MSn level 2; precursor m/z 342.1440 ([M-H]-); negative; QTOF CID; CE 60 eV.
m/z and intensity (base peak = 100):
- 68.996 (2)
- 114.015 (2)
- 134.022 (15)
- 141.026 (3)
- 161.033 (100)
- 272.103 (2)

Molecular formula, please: C16H20F3N3O2
Top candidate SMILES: CCCC(=O)N1CCCCC1C(=O)Nc1cc(C(F)(F)F)ccn1
